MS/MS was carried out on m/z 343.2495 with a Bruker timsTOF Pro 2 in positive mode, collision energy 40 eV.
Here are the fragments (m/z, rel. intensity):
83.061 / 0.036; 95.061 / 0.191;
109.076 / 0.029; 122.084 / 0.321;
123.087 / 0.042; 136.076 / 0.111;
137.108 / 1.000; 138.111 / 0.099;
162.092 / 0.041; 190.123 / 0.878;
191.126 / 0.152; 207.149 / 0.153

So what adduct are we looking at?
[M+H]+
What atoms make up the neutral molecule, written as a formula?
C20H30N4O
SMILES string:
c1c(OC)cccc1N1CCC(NCc2c[nH]nc2C(C)(C)C)CC1
